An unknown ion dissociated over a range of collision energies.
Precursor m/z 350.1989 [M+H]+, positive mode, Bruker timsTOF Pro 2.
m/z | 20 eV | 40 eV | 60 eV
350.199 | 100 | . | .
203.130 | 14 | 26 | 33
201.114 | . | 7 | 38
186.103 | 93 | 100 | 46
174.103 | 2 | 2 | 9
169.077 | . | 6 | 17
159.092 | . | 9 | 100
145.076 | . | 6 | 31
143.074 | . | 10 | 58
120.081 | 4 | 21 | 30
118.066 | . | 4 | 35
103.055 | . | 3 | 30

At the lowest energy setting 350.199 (C20H24N5O+) is the base peak; at the highest, 159.092 (C10H11N2+) is.
Exercise: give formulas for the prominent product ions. 203.130 C11H15N4+; 201.114 C11H13N4+; 186.103 C11H12N3+; 169.077 C11H9N2+; 159.092 C10H11N2+; 145.076 C9H9N2+; 143.074 C10H9N+; 120.081 C8H10N+
Neutral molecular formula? C20H23N5O
Write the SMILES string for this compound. Cc1cc(C)n(-c2ccc(CNC(=O)C(N)Cc3ccccc3)cn2)n1
Proposed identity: 2-amino-N-{[6-(3,5-dimethyl-1H-pyrazol-1-yl)pyridin-3-yl]methyl}-3-phenylpropanamide
